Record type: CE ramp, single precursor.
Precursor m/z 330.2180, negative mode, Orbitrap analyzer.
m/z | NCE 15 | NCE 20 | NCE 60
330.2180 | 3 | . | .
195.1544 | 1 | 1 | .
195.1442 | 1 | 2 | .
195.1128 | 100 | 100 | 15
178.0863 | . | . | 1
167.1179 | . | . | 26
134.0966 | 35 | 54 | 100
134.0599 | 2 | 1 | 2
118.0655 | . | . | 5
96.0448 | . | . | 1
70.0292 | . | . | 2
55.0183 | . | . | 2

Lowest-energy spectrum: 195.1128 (C10H15N2O2-) on top. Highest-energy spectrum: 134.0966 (C9H12N-) on top.
{"adduct": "[M-H]-", "formula": "C19H29N3O2", "smiles": "CC(C)c1ccc(NC(=O)CCC(=O)NCCN2CCCC2)cc1"}
